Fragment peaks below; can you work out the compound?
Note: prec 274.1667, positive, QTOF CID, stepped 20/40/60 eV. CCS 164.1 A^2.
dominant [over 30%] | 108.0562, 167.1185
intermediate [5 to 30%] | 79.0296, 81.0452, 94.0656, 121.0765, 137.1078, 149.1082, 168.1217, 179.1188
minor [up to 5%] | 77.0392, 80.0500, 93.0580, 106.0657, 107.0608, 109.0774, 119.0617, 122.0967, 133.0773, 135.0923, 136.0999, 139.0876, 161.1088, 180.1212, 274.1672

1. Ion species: [M+H]+
2. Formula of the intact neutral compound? C14H19N5O
3. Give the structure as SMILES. CCn1cc(C2OCCC2CNc2cnccn2)cn1
